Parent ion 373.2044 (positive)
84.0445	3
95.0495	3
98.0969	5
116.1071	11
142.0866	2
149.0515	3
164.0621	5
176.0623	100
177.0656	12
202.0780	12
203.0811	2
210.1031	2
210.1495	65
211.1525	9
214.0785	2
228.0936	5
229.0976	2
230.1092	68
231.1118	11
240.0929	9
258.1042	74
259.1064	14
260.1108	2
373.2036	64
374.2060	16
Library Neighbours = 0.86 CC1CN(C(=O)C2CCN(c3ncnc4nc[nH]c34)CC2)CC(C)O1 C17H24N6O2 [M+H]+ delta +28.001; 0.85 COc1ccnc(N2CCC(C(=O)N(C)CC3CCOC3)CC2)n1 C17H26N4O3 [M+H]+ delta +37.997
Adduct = [M+H]+
Formula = C20H25FN4O2
Fragments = 258.1042 C14H13FN3O+, 230.1092 C13H13FN3+, 210.1495 C12H20NO2+, 202.0780 C11H9FN3+, 176.0623 C9H7FN3+
Smiles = CC1CN(C(=O)C2CCN(c3ncnc4cccc(F)c34)CC2)CC(C)O1
Instrument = Bruker timsTOF Pro 2
Collision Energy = 40 eV
Ccs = 187.0
